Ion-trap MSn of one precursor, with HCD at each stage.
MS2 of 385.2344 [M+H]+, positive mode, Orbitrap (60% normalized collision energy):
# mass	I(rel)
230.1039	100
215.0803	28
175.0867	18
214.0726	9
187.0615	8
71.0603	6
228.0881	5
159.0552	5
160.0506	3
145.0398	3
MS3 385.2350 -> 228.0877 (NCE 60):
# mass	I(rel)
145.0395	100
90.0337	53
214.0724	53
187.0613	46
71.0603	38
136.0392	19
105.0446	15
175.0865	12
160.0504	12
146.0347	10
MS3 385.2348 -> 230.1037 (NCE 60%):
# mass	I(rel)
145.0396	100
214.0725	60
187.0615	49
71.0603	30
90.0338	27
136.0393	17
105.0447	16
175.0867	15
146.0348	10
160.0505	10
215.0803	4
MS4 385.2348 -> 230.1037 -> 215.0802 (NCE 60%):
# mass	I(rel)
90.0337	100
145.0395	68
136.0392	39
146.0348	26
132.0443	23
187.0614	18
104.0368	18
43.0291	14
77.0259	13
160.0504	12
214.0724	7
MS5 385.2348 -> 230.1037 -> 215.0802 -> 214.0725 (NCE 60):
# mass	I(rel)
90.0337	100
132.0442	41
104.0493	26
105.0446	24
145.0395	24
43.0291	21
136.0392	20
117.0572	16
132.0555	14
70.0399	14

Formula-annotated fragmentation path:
C20H29N6O2+ -(C9H19NO)-> C11H10N5O+
C20H29N6O2+ -(C9H17NO)-> C11H12N5O+ -(CH3)-> C10H9N5O+ -(H)-> C10H8N5O+
FORMULA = C20H28N6O2
SMILES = CN(C)c1ncn(-c2cccc(NC(=O)N3CCC(C4CCOCC4)C3)c2)n1
